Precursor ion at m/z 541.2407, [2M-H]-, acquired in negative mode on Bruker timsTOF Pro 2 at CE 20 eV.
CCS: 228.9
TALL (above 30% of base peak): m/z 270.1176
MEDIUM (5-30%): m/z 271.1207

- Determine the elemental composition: C13H21NO3S
